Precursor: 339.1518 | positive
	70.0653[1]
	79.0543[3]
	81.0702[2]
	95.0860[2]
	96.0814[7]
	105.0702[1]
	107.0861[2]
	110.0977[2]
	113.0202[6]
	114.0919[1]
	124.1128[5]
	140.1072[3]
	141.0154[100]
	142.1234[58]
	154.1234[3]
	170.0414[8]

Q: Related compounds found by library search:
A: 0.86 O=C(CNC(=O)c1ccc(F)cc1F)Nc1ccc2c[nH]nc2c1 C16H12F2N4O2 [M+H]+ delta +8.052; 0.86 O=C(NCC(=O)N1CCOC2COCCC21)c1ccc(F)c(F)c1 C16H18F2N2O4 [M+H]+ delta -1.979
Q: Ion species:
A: [M+H]+
Q: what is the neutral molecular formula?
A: C17H20F2N2O3
Q: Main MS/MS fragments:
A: 170.0414 C8H6F2NO+; 142.1234 C8H16NO+; 141.0154 C7H3F2O+; 140.1072 C8H14NO+; 124.1128 C8H14N+; 113.0202 C6H3F2+; 96.0814 C6H10N+; 79.0543 C6H7+
Q: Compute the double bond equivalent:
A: 8
Q: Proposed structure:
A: O=C(NCC(=O)N1CCCC2COCCC21)c1cc(F)cc(F)c1
Q: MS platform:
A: Bruker timsTOF Pro 2
Q: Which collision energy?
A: 40 eV
Q: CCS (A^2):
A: 181.7
